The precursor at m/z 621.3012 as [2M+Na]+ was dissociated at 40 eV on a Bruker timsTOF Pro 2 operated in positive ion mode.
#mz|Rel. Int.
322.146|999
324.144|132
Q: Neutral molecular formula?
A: C15H25NO3S
Q: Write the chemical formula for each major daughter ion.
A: 322.146 C15H25NNaO3S+
Q: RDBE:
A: 4
